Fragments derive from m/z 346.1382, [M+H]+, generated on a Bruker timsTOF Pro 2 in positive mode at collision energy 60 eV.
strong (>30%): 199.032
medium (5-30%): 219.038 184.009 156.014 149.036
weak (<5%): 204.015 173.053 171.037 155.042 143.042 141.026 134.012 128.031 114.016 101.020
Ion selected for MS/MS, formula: C15H19F3N3O3+. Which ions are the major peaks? 219.038 C8H6F3N2O2+, 155.042 C7H5F2N2+. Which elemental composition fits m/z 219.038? C8H6F3N2O2+. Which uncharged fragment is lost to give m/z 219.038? C7H13NO. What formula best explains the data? C15H18F3N3O3. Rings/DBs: 7. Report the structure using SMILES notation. COc1cc(C(F)(F)F)ncc1NC(=O)N1CCOCC1C1CC1.
